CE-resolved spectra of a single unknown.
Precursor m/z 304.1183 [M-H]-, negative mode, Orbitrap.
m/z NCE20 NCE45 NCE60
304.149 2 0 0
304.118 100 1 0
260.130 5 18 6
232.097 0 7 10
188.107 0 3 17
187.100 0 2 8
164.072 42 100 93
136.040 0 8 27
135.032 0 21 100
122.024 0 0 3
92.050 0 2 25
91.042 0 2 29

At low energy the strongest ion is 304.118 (C16H18NO5-), but at high energy 135.032 (C7H5NO2-) outgrows it.
FRAGMENTS	260.130 C15H18NO3-, 188.107 C12H14NO-, 164.072 C9H10NO2-, 136.040 C7H6NO2-, 135.032 C7H5NO2-, 92.050 C6H6N-, 91.042 C6H5N-
FORMULA	C16H19NO5
SMILES	CCOC(=O)c1ccc(NC(=O)C2CCC(C(=O)O)C2)cc1
